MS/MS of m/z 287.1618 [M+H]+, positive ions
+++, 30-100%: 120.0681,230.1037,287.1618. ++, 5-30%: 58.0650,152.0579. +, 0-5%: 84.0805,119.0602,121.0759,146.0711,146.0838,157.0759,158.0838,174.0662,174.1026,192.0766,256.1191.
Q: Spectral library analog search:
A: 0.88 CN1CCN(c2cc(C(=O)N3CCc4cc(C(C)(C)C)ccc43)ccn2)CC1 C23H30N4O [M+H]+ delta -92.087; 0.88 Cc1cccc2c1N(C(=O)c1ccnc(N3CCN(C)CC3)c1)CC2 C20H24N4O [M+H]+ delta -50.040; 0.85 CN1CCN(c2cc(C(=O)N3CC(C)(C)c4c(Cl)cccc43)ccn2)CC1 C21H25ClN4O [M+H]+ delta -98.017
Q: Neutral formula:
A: C14H18N6O
Q: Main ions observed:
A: 230.1037 C11H12N5O+; 158.0838 C10H10N2+; 146.0838 C9H10N2+; 121.0759 C7H9N2+; 120.0681 C7H8N2+; 119.0602 C7H7N2+; 58.0650 C3H8N+
Q: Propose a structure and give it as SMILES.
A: CN1CCN(c2cc(C(=O)Nc3cn[nH]c3)ccn2)CC1
Q: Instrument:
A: Orbitrap ID-X
Q: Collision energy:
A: NCE 20/30/60 merged
